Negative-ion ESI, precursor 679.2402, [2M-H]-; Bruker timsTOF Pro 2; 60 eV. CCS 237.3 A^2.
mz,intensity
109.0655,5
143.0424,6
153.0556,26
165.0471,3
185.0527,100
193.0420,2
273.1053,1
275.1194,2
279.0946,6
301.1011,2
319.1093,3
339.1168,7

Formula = C16H18F2N2O4
Fragments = 165.0471 C8H6FN2O-; 153.0556 C8H9O3-; 109.0655 C7H9O-
Groups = carboxylic acid, amide, benzene ring, aryl fluoride
Smiles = N(C(=O)CC1(C(=O)O)CCCC1)c1cc(NC(C)=O)c(F)cc1F
